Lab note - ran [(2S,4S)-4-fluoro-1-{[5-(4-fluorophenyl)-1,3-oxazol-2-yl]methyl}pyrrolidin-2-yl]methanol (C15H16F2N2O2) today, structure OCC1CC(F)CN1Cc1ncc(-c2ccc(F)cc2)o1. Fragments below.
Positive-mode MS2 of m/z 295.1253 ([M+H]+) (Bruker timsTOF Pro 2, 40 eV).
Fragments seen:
101.039 6
121.045 100
123.024 4
132.083 35 C6H11FNO+
176.051 15
CCS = 168.8
